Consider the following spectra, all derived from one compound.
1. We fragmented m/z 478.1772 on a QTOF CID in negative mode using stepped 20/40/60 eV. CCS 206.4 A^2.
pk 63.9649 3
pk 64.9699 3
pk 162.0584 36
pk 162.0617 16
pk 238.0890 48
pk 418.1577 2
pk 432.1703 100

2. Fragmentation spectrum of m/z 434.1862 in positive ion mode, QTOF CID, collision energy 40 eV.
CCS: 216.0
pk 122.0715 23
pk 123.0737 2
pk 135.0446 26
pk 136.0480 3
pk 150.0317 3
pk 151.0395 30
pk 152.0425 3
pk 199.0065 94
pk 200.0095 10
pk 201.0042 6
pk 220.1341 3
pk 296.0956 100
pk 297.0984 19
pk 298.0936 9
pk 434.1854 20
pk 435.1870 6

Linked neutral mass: 433.1790 from 478.1772 as [M+HCOO]-; 433.1789 from 434.1862 as [M+H]+
Question: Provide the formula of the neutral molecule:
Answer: C20H27N5O4S
Question: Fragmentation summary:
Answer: from the [M+H]+ precursor, 296.0956 C14H18NO4S+, 199.0065 C8H7O4S+, 135.0446 C8H7O2+, 122.0715 C6H8N3+
Question: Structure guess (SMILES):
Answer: COc1ccc(S(=O)(=O)N2CCCCCC2)cc1C(=O)NCc1nnc2n1CCC2
